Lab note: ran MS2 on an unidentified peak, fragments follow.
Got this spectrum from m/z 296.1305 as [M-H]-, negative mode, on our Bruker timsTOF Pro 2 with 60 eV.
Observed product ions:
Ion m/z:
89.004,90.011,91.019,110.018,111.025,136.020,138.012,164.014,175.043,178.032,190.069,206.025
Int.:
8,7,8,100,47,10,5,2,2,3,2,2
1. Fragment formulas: 138.012 C7H3FO2-; 136.020 C7H3FNO-; 111.025 C6H4FO-; 110.018 C6H3FO-; 91.019 C6H3O-; 90.011 C6H2O-; 89.004 C6HO-
2. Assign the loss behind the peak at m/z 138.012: C8H16NO2
3. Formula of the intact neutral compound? C15H20FNO4
4. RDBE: 6
5. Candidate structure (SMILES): O=C(NC(CC(C)CC)C(=O)OC)c1ccc(O)c(F)c1
